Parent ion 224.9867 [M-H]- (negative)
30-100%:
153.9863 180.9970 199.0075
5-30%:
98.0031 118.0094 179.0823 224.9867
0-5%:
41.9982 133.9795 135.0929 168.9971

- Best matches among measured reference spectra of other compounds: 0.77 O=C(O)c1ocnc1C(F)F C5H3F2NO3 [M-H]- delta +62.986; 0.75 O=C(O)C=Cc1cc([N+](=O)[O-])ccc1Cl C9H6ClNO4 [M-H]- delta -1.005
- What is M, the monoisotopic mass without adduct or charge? 225.9945
- Formula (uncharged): C9H4ClFN2O2
- So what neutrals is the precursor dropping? CO2 (carbon dioxide) to 180.9970
- Groups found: carboxylic acid, benzene ring, pyrimidine, aryl fluoride, aryl chloride
- Proposed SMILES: O=C(O)c1ncc2cc(Cl)c(F)cc2n1
- Instrument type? Orbitrap ID-X
- Which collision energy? NCE 15/20/60 merged
